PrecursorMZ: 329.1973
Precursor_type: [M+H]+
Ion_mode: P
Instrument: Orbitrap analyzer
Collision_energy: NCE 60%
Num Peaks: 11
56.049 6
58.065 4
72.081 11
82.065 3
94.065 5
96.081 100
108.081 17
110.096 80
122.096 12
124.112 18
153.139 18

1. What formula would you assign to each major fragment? 153.139 C9H17N2+, 124.112 C8H14N+, 110.096 C7H12N+, 108.081 C7H10N+, 96.081 C6H10N+
2. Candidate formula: C18H24N4O2
3. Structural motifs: methoxy; secondary amine; tertiary amine; benzene ring; pyrrolidine
4. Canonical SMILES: c1(C(C)N2CCC3(CCNC3)C2)nc(-c2ccc(OC)cc2)no1
